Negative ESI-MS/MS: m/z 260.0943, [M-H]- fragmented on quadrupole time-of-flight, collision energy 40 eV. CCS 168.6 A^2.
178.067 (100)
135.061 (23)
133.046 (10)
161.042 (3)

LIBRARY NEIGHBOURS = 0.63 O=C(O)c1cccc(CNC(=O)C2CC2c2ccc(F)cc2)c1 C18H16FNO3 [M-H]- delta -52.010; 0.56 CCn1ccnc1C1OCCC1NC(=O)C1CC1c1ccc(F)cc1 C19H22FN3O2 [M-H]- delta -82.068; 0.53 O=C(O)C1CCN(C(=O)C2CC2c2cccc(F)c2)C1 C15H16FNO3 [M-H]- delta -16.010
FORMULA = C12H12FN5O
FRAGMENTS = 178.067 C10H9FNO-; 135.061 C9H8F-; 133.046 C9H6F-
GROUPS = amide, benzene ring, aryl fluoride
SMILES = O=C(NCc1nnn[nH]1)C1CC1c1ccc(F)cc1
